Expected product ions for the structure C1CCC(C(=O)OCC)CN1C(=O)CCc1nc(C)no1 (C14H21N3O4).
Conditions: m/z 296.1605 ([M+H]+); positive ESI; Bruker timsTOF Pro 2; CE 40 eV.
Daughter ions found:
<mz_array>68.050 69.045 83.024 83.049 84.081 101.060 111.056 112.076 129.091 130.087 139.051 158.118</mz_array>
<intensity_array>0.11 0.04 0.06 0.03 0.77 0.13 0.08 1.00 0.09 0.04 0.74 0.40</intensity_array>
